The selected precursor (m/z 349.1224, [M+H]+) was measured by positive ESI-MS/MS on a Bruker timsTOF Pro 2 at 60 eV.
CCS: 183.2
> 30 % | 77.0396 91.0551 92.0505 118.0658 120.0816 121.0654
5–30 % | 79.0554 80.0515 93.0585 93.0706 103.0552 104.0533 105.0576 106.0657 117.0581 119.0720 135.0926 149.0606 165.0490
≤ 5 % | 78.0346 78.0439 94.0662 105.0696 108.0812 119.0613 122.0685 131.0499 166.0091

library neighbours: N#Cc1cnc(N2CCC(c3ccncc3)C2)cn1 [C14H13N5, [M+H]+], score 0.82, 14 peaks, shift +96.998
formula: C17H20N2O4S
fragments: 120.0816 C8H10N+, 118.0658 C8H8N+, 77.0396 C6H5+
diagnostic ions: 77.0396 = phenyl
smiles: CCc1cccnc1CNS(=O)(=O)c1cc(C(=O)O)cc(C)c1C
